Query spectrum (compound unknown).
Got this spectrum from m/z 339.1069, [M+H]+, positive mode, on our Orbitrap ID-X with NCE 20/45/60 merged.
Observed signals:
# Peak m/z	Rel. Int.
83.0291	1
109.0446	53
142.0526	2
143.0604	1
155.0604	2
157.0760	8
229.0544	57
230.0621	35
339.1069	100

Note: [M+H]+ assumed; M = 339.1069 - 1.0073 = 338.0996 Da.
How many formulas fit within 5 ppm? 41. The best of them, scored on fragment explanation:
C8H13F3N10S -0.4 ppm, 100%
C17H17ClF2N2O -0.4 ppm, 100%
C10H11FN10O3 -1.0 ppm, 100%
C18H15FN4S -1.5 ppm, 100%
C15H16F2N4OS -4.9 ppm, 100%
Equal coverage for C18H15FN4S and C8H13F3N10S in the MS/MS; the formula we report is C18H15FN4S (-1.5 ppm, RDBE 13).
Explained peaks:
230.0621 C11H10N4S+, loss of C7H6F
229.0544 C11H9N4S+, loss of C7H7F
109.0446 C7H6F+, loss of C11H10N4S; fluorobenzyl
These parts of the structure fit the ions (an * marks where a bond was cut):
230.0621 *Sc1nnc(-c2c[nH]c3ccccc23)n1C
229.0544 *Sc1nnc(-c2c[nH]c3ccccc23)n1C
109.0446 *Cc1ccc(F)cc1
The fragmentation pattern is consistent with Cn1c(SCc2ccc(F)cc2)nnc1-c1c[nH]c2ccccc12, formula C18H15FN4S.
